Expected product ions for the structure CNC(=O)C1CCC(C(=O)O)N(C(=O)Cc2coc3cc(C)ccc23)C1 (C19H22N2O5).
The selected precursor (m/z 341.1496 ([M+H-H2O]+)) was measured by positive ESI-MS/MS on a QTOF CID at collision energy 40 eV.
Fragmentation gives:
peak_mz       Abundance [%] assignment
82.0659       21            C5H8N+
110.0603      40            C6H8NO+
112.0756      11            C6H10NO+
141.1030      100           C7H13N2O+
145.0655      74            C10H9O+
171.0799      10
183.0809      30
198.0926      12            C13H12NO+
209.0960      23
211.0760      23            C14H11O2+
211.1125      12
226.1235      26            C15H16NO+
237.0918      29            C16H13O2+
254.1181      26            C16H16NO2+
282.1136      43            C17H16NO3+
CCS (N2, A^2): 179.3
